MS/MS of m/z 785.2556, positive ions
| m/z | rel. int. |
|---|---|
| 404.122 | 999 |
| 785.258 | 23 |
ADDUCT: [2M+Na]+
FORMULA: C20H19N3O5
PRECURSOR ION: C40H38N6NaO10+
INSTRUMENT: Bruker timsTOF Pro 2
COLLISION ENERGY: stepped 20/40/60 eV
CCS: 259.3
